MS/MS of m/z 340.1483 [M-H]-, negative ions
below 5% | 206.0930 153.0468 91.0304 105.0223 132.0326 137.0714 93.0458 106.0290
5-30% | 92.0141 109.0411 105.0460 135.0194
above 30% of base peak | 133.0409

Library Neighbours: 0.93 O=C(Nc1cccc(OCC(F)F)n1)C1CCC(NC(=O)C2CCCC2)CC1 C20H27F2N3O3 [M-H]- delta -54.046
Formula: C16H21F2N3O3
Groups: amide, pyridine, pyrrolidine
Smiles: C1CCN(C(=O)CCC)C1C(=O)Nc1cccc(OCC(F)F)n1
Instrument: Bruker timsTOF Pro 2
Collision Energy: 60 eV
Ccs: 181.0
